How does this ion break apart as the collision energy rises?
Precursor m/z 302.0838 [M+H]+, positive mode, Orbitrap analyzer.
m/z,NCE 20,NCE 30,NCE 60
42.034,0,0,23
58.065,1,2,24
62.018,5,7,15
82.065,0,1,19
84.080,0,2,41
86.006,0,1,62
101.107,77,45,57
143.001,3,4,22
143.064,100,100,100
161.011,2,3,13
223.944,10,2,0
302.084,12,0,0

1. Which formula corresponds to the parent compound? C11H16ClN5OS
2. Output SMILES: O=C(NC(=S)N1CCN(C)CC1)c1nn(C)cc1Cl
